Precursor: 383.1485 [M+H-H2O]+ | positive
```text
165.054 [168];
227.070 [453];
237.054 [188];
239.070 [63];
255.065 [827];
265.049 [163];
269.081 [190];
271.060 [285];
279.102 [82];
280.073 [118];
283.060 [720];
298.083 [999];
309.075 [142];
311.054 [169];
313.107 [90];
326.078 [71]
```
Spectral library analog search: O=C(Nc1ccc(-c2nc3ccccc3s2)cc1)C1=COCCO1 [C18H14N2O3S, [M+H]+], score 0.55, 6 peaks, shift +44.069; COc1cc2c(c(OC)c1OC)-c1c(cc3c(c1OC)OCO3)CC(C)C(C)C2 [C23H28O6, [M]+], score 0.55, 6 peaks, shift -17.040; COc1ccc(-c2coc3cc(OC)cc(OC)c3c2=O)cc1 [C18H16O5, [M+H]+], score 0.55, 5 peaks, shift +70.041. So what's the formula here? C22H24O7. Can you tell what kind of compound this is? Phenylpropanoids and polyketides / Tannins. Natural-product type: Shikimates and Phenylpropanoids > Lignans. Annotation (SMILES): COC1=C(OC)C(=O)C23C(=C1)CC(C)C2(C)C(O)c1cc2c(c(OC)c13)OCO2. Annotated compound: Heteroclitin G. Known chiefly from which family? Schisandraceae. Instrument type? Orbitrap ID-X. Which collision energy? NCE 60%.
